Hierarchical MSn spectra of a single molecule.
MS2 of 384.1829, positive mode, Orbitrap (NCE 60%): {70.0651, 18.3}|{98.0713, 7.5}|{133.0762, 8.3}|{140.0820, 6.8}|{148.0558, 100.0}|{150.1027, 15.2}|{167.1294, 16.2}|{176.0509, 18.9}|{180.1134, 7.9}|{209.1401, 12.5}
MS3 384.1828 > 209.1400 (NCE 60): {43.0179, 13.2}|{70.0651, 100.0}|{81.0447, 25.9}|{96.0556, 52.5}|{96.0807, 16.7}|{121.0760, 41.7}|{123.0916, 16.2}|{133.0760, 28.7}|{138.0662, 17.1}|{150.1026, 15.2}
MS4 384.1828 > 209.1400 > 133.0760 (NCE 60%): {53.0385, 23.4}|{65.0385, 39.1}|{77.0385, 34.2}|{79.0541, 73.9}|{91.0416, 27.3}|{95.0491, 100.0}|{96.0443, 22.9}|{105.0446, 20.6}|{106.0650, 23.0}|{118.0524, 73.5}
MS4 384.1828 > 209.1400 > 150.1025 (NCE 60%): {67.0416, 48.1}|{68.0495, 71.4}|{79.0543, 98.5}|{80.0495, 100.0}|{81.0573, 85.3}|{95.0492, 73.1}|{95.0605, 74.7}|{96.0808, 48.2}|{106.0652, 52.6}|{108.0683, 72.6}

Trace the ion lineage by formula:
C20H23FN5O2+ -(C10H6FNO)-> C10H17N4O+ -(C2H8N2O)-> C8H9N2+
C20H23FN5O2+ -(C10H6FNO)-> C10H17N4O+ -(C2H5NO)-> C8H12N3+
adduct	[M+H]+
formula	C20H22FN5O2
smiles	CC(=O)Nc1cn[nH]c1C1CCCN(C(=O)Cc2c[nH]c3cc(F)ccc23)C1
